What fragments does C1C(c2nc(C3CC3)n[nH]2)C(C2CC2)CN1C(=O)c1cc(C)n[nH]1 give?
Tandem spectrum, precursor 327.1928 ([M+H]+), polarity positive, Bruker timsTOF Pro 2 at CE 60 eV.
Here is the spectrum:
109.040[100] <C5H5N2O+>
110.073[4] <C5H8N3+>
123.080[3] <C8H11O+>
136.088[4] <C7H10N3+>
148.088[6] <C8H10N3+>
160.088[7] <C9H10N3+>
162.103[4] <C9H12N3+>
174.104[4] <C10H12N3+>
190.134[7] <C11H16N3+>
Collision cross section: 180.7
